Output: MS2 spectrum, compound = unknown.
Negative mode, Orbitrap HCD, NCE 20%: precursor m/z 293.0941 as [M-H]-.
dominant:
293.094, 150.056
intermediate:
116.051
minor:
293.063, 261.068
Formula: C17H14N2O3
Smiles: COC(=O)c1ccccc1NC(=O)c1c[nH]c2ccccc12
Name: Cephalandole B
